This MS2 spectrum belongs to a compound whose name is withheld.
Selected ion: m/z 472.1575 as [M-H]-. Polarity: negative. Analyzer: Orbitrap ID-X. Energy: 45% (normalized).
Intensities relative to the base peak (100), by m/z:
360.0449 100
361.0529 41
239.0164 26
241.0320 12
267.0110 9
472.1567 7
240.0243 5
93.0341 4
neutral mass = 473.1661
formula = C28H27NO4S
rdbe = 16
class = Organic oxygen compounds > Organooxygen compounds > Carbonyl compounds
smiles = O=C(c1ccc(OCCN2CCCCC2)cc1)c1c(-c2ccc(O)cc2)sc2cc(O)ccc12
name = raloxifene
